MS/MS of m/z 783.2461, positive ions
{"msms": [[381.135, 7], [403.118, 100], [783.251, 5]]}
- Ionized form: [2M+Na]+
- Give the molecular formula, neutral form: C20H17FN4O3
- Instrument: Bruker timsTOF Pro 2
- Energy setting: 20 eV
- CCS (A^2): 260.6
